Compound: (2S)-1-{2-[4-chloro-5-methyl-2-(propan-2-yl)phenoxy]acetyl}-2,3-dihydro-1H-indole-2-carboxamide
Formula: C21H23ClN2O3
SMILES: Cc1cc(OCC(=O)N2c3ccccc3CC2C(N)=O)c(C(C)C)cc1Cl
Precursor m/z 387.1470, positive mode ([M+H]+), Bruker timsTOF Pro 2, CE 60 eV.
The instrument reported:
139.0313 (999, C8H8Cl+), 118.0656 (871, C8H8N+), 130.0650 (859, C9H8N+), 169.0415 (661, C9H10ClO+), 103.0543 (485, C8H7+), 91.0546 (307, C7H7+), 125.0152 (251, C7H6Cl+), 147.0800 (230, C10H11O+), 182.0479 (196), 117.0572 (174, C8H7N+), 162.1054 (168), 167.0262 (159, C9H8ClO+), 122.0727 (144), 77.0381 (133, C6H5+)
Ion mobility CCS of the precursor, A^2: 199.0
